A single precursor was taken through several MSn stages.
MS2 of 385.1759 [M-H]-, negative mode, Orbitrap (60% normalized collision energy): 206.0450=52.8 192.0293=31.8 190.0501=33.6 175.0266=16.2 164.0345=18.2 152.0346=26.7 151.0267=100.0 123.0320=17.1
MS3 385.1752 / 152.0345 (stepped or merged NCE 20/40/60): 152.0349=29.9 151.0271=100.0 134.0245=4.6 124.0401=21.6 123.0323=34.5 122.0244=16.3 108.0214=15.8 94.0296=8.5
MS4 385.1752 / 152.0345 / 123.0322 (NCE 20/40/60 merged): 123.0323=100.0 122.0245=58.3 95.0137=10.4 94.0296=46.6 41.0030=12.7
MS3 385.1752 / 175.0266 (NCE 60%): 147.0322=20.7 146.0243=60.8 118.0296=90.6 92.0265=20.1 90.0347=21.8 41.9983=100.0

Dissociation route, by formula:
C21H25N2O5-, minus C14H19NO2 gives C7H6NO3-, minus CHO gives C6H5NO2-
C21H25N2O5-, minus C12H20NO2 gives C9H5NO3-
Q: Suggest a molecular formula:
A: C21H26N2O5
Q: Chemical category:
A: Benzoxazinones
Q: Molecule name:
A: Olodaterol
Q: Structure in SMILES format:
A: COc1ccc(CC(C)(C)NCC(O)c2cc(O)cc3c2OCC(=O)N3)cc1
